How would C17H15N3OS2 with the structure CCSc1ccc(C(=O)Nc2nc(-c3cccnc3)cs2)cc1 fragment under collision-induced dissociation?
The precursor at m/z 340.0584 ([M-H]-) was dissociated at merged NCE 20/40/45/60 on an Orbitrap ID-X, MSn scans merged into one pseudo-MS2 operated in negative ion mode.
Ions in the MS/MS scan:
**high (over 30%)** 70.9834; 174.0131; 175.0206; 340.0582
**mid (5 to 30%)** 56.9803; 132.9992; 134.0070; 159.0022; 176.0047; 205.0437; 311.0187
**low (up to 5%)** 57.9756; 81.9757; 108.0040; 284.0082
